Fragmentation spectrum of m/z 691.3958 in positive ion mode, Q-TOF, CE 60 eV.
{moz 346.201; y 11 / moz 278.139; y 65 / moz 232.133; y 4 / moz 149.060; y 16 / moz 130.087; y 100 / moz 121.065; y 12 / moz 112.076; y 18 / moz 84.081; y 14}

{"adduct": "[2M+H]+", "formula": "C20H27NO4", "precursor_ion": "C40H55N2O8+", "fragments": "278.139 C15H20NO4+, 149.060 C9H9O2+, 130.087 C6H12NO2+, 112.076 C6H10NO+, 84.081 C5H10N+", "rdbe": "8", "smiles": "CC1(C(=O)O)CCN(C(=O)CCc2cccc(OC3CCCC3)c2)C1"}
